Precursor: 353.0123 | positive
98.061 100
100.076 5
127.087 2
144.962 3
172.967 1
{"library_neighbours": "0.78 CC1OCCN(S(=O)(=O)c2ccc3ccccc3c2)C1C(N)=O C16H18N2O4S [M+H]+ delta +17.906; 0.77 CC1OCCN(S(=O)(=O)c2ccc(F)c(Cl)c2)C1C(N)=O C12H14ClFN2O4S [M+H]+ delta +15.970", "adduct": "[M+H]+", "candidate_formulas": "C12H14Cl2N2O4S (-0.3 ppm), C11H11ClF2N4OS2 (+5.5 ppm), C17H3F3N4S (+5.6 ppm), C15H12O6S2 (-7.1 ppm), C12H13ClO8S (+8.7 ppm); 145 CHNOPSFCl formulas within 10 ppm", "formula": "C12H14Cl2N2O4S", "smiles": "CC1OCCN(S(=O)(=O)c2cccc(Cl)c2Cl)C1C(N)=O", "instrument": "Bruker timsTOF Pro 2", "collision_energy": "40 eV", "ccs": "166.5"}
